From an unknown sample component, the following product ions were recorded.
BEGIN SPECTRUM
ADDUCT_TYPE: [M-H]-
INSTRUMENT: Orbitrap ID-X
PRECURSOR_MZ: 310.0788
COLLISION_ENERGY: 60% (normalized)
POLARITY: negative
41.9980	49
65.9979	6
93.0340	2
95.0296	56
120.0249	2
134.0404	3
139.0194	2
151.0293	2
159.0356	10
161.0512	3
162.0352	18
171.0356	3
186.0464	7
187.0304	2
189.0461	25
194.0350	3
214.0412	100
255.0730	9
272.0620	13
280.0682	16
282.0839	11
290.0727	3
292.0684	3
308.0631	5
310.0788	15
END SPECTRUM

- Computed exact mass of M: 311.0870
- Candidate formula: C17H11F2N3O
- Structure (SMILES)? O=C(Nc1cnc(-c2ccc(F)cc2)nc1)c1ccc(F)cc1
